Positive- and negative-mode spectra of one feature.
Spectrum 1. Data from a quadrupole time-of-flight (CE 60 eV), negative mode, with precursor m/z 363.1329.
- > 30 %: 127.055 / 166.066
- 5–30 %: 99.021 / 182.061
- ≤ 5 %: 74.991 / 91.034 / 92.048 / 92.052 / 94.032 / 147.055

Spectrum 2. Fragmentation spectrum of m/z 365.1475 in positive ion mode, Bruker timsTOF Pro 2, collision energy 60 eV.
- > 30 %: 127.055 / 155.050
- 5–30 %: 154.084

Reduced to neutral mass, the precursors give 364.1402 from 363.1329 as [M-H]-, 364.1402 from 365.1475 as [M+H]+.
Q: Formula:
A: C19H19F3N2O2
Q: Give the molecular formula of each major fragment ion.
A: from the [M-H]- precursor, 182.061 C12H8NO-; 166.066 C12H8N-; 147.055 C8H7N2O-; 127.055 C10H7-; 99.021 C3H3N2O2-
Q: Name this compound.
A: N-{2-oxo-2-[3-(trifluoromethyl)piperidin-1-yl]ethyl}naphthalene-2-carboxamide
Q: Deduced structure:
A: O=C(NCC(=O)N1CCCC(C(F)(F)F)C1)c1ccc2ccccc2c1
